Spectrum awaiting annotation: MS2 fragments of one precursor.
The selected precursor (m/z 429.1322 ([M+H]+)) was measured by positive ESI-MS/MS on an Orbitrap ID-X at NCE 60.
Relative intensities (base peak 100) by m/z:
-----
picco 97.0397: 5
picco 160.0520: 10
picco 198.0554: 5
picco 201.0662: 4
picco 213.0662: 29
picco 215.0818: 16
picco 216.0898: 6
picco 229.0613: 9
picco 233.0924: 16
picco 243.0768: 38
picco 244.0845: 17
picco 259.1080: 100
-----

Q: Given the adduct [M+H]+, what is the neutral mass? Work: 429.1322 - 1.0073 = 428.1249 Da.
Mass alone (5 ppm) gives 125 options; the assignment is C21H21ClN4O4, error -0.5 ppm, RDBE 13.
Major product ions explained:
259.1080 C14H15N2O3+, loss of C7H7ClN2O
243.0768 C13H11N2O3+, loss of C8H11ClN2O
233.0924 C12H13N2O3+, loss of C9H9ClN2O
229.0613 C12H9N2O3+, loss of C9H13ClN2O
215.0818 C12H11N2O2+, loss of C9H11ClN2O2
213.0662 C12H9N2O2+, loss of C9H13ClN2O2
201.0662 C11H9N2O2+, loss of C10H13ClN2O2
198.0554 C12H8NO2+, loss of C9H14ClN3O2
97.0397 C4H5N2O+, loss of C17H17ClN2O3
Confirmed: COc1ccc(-c2ccc(=O)n(CCNC(=O)Nc3ccccc3Cl)n2)cc1OC (C21H21ClN4O4).
